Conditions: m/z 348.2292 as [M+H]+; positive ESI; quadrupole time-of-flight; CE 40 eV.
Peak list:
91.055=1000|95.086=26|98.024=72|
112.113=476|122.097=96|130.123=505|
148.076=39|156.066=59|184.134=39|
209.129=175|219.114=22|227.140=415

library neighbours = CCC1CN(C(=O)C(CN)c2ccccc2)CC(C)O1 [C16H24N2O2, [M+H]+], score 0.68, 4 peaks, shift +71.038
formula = C19H29N3O3
precursor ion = C19H30N3O3+
smiles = c1cccc(CN(C)C(=O)NCCC(=O)N2CC(C)OC(C)(C)C2)c1
